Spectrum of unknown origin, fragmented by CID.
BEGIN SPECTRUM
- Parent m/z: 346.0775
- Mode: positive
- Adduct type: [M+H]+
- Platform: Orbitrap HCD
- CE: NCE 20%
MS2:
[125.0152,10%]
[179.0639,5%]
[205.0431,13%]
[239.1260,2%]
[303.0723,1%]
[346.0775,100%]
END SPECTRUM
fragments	205.0431 C10H9N2OS+, 179.0639 C9H11N2S+, 125.0152 C7H6Cl+
diagnostic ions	125.0152 = chlorobenzyl
formula	C17H16ClN3OS
rdbe	11
smiles	CCc1nc(-n2cccc2)sc1C(=O)NCc1ccccc1Cl
